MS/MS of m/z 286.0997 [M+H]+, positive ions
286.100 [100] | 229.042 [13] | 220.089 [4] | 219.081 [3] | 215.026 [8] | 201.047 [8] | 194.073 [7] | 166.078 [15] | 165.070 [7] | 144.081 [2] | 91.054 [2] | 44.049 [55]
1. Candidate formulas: C17H16ClNO (+1.3 ppm), C15H12FN3O2 (+3.7 ppm), C15H15N3OS (-4.1 ppm); 15 CHNOPSFCl formulas within 5 ppm
2. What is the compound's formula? C17H16ClNO
3. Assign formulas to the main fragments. 229.042 C14H10ClO+, 215.026 C13H8ClO+, 201.047 C13H10Cl+, 166.078 C13H10+, 44.049 C2H6N+
4. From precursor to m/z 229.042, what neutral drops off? C3H7N
5. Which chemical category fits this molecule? Organoheterocyclic compounds > Benzoxepines > Dibenzoxepines
6. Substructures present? tertiary amine; benzene ring; pyrrolidine; aryl chloride
7. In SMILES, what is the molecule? CN1CC2c3ccccc3Oc3ccc(Cl)cc3C2C1
8. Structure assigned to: Asenapine
9. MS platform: Orbitrap ID-X
10. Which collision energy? NCE 20/45/60 merged
